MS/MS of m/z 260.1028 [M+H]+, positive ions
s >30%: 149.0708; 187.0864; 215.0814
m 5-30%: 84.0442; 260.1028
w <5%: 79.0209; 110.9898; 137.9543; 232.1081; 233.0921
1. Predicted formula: C13H13N3O3
2. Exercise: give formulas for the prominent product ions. 215.0814 C12H11N2O2+, 187.0864 C11H11N2O+, 149.0708 C8H9N2O+
3. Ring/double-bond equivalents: 9
4. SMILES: Cc1ccc2oc(NC3CCC(=O)NC3=O)nc2c1
5. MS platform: Orbitrap ID-X
6. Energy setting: NCE 30%
